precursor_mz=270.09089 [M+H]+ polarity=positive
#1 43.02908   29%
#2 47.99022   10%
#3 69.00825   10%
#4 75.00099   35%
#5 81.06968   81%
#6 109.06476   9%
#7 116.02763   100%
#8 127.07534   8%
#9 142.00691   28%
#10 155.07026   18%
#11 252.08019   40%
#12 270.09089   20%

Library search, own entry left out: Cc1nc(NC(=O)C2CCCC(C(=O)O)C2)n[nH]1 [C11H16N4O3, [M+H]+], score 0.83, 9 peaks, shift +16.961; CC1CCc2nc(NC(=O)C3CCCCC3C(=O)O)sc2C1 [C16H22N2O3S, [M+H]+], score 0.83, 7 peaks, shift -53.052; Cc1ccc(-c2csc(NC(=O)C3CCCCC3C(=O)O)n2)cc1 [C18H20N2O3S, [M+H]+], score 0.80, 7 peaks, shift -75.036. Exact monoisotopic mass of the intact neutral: 269.0834. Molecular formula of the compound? C11H15N3O3S. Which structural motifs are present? carboxylic acid, amide. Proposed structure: Cc1nnc(NC(=O)C2CCCCC2C(=O)O)s1. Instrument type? Orbitrap ID-X, MSn scans merged into one pseudo-MS2. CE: merged NCE 20/30/40/60.
